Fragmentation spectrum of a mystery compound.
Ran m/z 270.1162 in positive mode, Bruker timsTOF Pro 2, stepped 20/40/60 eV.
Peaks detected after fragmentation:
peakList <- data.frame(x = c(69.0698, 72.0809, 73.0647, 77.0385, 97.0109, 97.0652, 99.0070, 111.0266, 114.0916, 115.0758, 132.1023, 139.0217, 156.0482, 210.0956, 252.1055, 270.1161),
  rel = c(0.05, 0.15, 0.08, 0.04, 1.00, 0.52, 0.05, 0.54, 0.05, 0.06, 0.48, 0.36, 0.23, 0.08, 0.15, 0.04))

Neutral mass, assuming [M+H]+: 270.1162 - 1.0073 = 269.1089 Da.
Note: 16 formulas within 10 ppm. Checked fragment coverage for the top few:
C13H19NO3S +1.3 ppm, 99%
C8H14F3N5O2 -3.8 ppm, 37%
C7H20N5O2PS +5.2 ppm, 89%
C10H17F2NO5 +5.4 ppm, 40%
C11H16FN5S -7.9 ppm, 46%
Taking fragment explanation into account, C13H19NO3S ranks highest (+1.3 ppm; RDBE 5).
Annotated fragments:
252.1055 C13H18NO2S+, loss of water (H2O)
210.0956 C11H16NOS+, loss of acetic acid (C2H4O2)
156.0482 C7H10NOS+, loss of C6H10O2
139.0217 C7H7OS+, loss of C6H13NO2
132.1023 C6H14NO2+, loss of C7H6OS
111.0266 C6H7S+, loss of C7H13NO3
97.0652 C6H9O+, loss of C7H11NO2S
97.0109 C5H5S+, loss of C8H15NO3
72.0809 C4H10N+, loss of C9H10O3S
Fragment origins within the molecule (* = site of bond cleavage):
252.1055 *C(=O)CC(C)(CC)NC(=O)CCc1ccsc1
210.0956 *C(C)(CC)NC(=O)CCc1ccsc1
156.0482 *NC(=O)CCc1ccsc1
139.0217 *C(=O)CCc1ccsc1
The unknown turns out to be 3-methyl-3-[3-(thiophen-3-yl)propanamido]pentanoic acid; its formula is C13H19NO3S and its SMILES is CCC(C)(CC(=O)O)NC(=O)CCc1ccsc1.
